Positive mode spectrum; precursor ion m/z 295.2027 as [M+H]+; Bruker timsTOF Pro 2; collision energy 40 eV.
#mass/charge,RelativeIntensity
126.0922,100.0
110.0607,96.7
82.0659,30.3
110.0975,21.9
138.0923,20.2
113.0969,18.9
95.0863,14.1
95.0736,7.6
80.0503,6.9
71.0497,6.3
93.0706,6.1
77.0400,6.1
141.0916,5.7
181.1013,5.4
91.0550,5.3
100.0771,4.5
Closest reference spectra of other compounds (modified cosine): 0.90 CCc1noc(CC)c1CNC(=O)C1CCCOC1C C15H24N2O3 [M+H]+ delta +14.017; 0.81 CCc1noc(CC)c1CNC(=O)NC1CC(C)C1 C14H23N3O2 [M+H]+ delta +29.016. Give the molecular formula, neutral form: C16H26N2O3. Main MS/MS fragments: 138.0923 C8H12NO+, 126.0922 C7H12NO+, 110.0975 C7H12N+, 110.0607 C6H8NO+, 82.0659 C5H8N+. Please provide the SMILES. C(=O)(NCc1c(CC)noc1CC)C1CCCOC1CC.
